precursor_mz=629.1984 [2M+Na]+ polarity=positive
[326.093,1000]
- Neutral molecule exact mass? 303.1041
- Molecular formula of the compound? C15H17N3O2S
- Deduce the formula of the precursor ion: C30H34N6NaO4S2+
- Fragment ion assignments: 326.093 C15H17N3NaO2S+
- Instrument: Bruker timsTOF Pro 2
- Energy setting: 20/40/60 eV combined
- CCS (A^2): 264.4
